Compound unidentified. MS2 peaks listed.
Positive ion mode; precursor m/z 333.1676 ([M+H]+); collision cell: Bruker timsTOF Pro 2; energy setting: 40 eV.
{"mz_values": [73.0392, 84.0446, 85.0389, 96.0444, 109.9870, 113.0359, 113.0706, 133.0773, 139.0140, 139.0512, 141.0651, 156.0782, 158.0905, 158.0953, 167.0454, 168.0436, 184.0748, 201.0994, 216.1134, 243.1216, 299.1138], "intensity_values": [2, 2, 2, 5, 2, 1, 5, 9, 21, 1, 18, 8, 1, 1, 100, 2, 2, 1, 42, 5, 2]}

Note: [M+H]+ assumed; M = 333.1676 - 1.0073 = 332.1603 Da.
10 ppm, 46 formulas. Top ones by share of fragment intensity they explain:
C8H26ClN8O2P -0.5 ppm, 86%
C15H20N6O3 +1.9 ppm, 99%
C13H25N4O4P -3.1 ppm, 80%
C10H21ClN10O +4.5 ppm, 92%
C12H24N6O3S -8.2 ppm, 81%
Result: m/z 156.0782 explained (C6H10N3O2+, C15H20N6O3); not explained (C10H21ClN10O).
Chosen: C15H20N6O3. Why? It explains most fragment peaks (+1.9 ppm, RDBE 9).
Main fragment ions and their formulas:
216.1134 C12H14N3O+, loss of C3H7N3O2
167.0454 C7H7N2O3+, loss of C8H14N4
141.0651 C6H9N2O2+, loss of C9H12N4O
139.0140 C5H3N2O3+, loss of C10H18N4
133.0773 C8H9N2+, loss of C7H12N4O3
Candidate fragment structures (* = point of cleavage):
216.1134 *C(=O)NCCCn1c(C)nc2ccccc21
133.0773 *n1c(C)nc2ccccc21
Structure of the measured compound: 2-({[3-(2-methyl-1H-1,3-benzodiazol-1-yl)propyl]carbamoyl}amino)propanediamide, C15H20N6O3, Cc1nc2ccccc2n1CCCNC(=O)NC(C(N)=O)C(N)=O.
Exact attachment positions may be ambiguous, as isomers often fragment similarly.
